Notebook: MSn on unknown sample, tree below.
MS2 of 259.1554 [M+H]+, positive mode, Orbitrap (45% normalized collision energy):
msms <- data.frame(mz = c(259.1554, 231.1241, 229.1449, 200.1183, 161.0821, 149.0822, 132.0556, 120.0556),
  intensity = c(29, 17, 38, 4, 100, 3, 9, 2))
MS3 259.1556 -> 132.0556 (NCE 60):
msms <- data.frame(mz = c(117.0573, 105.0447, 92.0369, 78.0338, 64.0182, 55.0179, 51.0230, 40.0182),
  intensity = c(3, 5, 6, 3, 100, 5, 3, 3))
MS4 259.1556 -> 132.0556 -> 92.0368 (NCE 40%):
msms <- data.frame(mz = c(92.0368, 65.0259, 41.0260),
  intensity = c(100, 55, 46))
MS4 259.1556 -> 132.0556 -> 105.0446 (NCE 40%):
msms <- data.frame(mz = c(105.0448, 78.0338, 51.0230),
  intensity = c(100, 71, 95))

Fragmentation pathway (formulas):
C14H19N4O+ -(C7H13NO)-> C7H6N3+ -(C2H2N)-> C5H4N2+
C14H19N4O+ -(C7H13NO)-> C7H6N3+ -(CHN)-> C6H5N2+
Which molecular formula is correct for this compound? C14H18N4O. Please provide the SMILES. Cc1nc(N2CCC3(CCO3)CC2)c2cc[nH]c2n1.
